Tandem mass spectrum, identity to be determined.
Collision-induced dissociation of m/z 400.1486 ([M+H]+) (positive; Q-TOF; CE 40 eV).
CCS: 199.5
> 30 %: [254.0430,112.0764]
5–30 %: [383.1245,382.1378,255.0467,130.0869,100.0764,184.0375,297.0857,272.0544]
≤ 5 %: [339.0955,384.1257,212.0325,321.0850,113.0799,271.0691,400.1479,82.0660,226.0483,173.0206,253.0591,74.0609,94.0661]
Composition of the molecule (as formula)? C18H20F3N3O4. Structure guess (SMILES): Cc1oc(-c2cccc(C(F)(F)F)c2)nc1C(=O)NCC1(CO)COCCN1. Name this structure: N-{[3-(hydroxymethyl)morpholin-3-yl]methyl}-5-methyl-2-[3-(trifluoromethyl)phenyl]-1,3-oxazole-4-carboxamide.
